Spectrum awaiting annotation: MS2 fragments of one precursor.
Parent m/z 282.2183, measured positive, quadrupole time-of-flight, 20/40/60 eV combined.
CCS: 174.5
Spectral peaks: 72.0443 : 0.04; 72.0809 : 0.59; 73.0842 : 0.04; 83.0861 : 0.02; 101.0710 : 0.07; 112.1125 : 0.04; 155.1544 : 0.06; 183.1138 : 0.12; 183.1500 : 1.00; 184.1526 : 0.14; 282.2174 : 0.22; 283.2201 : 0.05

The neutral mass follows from [M+H]+ as 282.2183 - 1.0073 = 281.2110 Da.
For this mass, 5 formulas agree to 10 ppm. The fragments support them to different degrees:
C8H27N9S 0.0 ppm, 41%
C12H28FN3O3 -1.6 ppm, 33%
C15H27N3O2 +2.5 ppm, 90%
C10H28ClN7 +5.5 ppm, 33%
C8H24FN9O +8.0 ppm, 35%
m/z 183.1500 unexplained by C8H27N9S; explained by C15H27N3O2 as C10H19N2O+.
Most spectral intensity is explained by C15H27N3O2; it sits at +2.5 ppm with RDBE 4.
Given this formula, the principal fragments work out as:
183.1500 C10H19N2O+, loss of C5H9NO
183.1138 C9H15N2O2+, loss of C6H13N
155.1544 C9H19N2+, loss of C6H9NO2
112.1125 C7H14N+, loss of C8H14N2O2
101.0710 C4H9N2O+, loss of C11H19NO
72.0809 C4H10N+, loss of C11H18N2O2; valine immonium
72.0443 C3H6NO+, loss of C12H22N2O
Cleaved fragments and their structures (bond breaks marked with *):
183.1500 *N1CCN(CC2CCCC2)C(=O)C1
112.1125 *CN(*)CC1CCCC1
101.0710 *N1CCN(*)C(=O)C1
72.0809 *C(N)C(C)C
Hence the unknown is CC(C)C(N)C(=O)N1CCN(CC2CCCC2)C(=O)C1, corresponding to C15H27N3O2.
